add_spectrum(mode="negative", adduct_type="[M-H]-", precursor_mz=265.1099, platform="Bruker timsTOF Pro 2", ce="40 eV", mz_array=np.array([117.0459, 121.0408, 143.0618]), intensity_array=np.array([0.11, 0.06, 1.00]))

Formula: C15H14N4O
Fragments: 143.0618 C9H7N2-; 121.0408 C6H5N2O-; 117.0459 C7H5N2-
Smiles: CC(NC(=O)c1ccccn1)c1nc2ccccc2[nH]1
